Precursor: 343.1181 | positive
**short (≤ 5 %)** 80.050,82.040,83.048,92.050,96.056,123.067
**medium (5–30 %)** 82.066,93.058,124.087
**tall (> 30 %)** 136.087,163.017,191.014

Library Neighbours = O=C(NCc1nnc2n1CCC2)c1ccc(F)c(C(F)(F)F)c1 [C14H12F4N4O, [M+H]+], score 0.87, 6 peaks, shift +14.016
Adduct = [M+H]+
Neutral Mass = 342.1104
Formula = C15H14F4N4O
Precursor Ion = C15H15F4N4O+
Fragments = 163.017 C7H3F4+; 136.087 C7H10N3+; 124.087 C6H10N3+
Groups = amide, benzene ring, trifluoromethyl, aryl fluoride
Smiles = O=C(NCc1nnc2n1CCCC2)c1ccc(C(F)(F)F)c(F)c1
Instrument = Bruker timsTOF Pro 2
Collision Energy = 60 eV
Ccs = 180.8
